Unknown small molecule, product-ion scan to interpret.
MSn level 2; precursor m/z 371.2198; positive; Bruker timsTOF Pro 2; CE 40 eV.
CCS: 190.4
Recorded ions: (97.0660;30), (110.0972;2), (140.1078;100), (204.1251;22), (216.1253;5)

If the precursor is [M+H]+, then M = 371.2198 - 1.0073 = 370.2125 Da.
50 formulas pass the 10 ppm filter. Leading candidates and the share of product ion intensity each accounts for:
C16H27FN6O3 -0.9 ppm, 100%
C19H26N6O2 +2.2 ppm, 100%
C17H31N4O3P -2.3 ppm, 100%
Parsimony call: C19H26N6O2 (+2.2 ppm, RDBE 10) beats C16H27FN6O3, which covers the fragments equally but needs more heteroatom kinds.
Observed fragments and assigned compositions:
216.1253 C11H14N5+, loss of C8H13NO2
204.1251 C10H14N5+, loss of C9H13NO2
140.1078 C8H14NO+, loss of C11H13N5O
97.0660 C6H9O+, loss of C13H18N6O
Note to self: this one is Cc1cc(C)nc(-n2nc(C)cc2NC(=O)CN2CCC3(CCOC3)C2)n1, C19H26N6O2.
